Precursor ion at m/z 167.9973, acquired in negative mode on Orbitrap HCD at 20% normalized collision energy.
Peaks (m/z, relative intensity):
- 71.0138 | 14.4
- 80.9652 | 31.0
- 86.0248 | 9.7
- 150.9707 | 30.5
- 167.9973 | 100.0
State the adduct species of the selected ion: [M-H]-. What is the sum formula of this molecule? C3H7NO5S. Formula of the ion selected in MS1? C3H6NO5S-. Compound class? Organic acids and derivatives > Carboxylic acids and derivatives. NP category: Amino acids and Peptides > Small peptides. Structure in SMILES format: NC(CS(=O)(=O)O)C(=O)O. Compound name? L-Cysteic acid.
